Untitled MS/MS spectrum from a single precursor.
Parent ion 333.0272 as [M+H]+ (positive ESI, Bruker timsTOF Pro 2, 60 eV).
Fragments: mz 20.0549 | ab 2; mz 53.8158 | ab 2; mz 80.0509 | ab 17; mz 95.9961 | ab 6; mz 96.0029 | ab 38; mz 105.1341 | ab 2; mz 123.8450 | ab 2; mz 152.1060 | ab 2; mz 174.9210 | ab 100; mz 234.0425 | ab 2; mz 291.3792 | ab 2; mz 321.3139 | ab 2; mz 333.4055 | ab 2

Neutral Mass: 332.0194
Precursor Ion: C12H18BrN2O2S+
Fragments: 174.9210 C5H4BrS+, 96.0029 C5H4S+, 80.0509 C5H6N+
Formula: C12H17BrN2O2S
Rdbe: 5
Groups: alcohol, urea, thiophene, aryl bromide
Smiles: O=C(NCc1cc(Br)cs1)NC1CCC(O)CC1
